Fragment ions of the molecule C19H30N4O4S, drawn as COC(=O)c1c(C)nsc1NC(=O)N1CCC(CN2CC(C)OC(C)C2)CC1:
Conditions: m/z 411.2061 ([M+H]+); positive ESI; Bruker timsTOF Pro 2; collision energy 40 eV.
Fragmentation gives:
98.097 (60), 126.092 (9), 128.107 (74), 166.991 (100), 199.017 (74), 239.176 (33), 264.081 (18), 379.181 (32)
CCS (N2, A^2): 194.2
